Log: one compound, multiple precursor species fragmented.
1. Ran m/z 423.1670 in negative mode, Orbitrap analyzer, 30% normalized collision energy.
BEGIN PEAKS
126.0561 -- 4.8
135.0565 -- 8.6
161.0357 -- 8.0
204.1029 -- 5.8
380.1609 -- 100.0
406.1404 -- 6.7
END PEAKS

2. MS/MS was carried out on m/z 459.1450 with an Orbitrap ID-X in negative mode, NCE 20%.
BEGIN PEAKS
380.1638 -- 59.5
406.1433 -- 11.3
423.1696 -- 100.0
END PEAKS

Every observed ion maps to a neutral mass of 424.1743 from 423.1670 as [M-H]-; 424.1756 from 459.1450 as [M+Cl]-.
Anyone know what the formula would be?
C22H24N4O5
Peak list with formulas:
from the [M-H]- precursor, 406.1404 C22H20N3O5-; 380.1609 C21H22N3O4-; 204.1029 C12H14NO2-; 161.0357 C8H5N2O2-; 135.0565 C7H7N2O-
Translate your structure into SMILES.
COc1ccc(C2C(C(=O)Nc3cccc(C(=O)NC(N)=O)c3)CCC(=O)N2C)cc1
